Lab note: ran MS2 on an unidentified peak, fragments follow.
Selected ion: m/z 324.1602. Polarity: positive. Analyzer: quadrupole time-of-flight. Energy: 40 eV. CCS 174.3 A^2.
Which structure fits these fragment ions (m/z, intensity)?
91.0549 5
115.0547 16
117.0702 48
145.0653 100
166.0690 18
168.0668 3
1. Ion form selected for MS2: [M+H]+
2. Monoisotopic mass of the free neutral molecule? 323.1521
3. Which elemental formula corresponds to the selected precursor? C20H22NO3+
4. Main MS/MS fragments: 145.0653 C10H9O+; 117.0702 C9H9+; 115.0547 C9H7+; 91.0549 C7H7+
5. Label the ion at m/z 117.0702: C9H9+
6. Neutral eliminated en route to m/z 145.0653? C10H13NO2
7. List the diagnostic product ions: 91.0549 = benzyl/tropylium
8. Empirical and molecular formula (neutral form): C20H21NO3
9. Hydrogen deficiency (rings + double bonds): 11
10. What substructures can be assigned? carboxylic acid; amide; benzene ring
11. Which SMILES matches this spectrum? CC(CNC(=O)c1cccc2c1CCC2)(C(=O)O)c1ccccc1
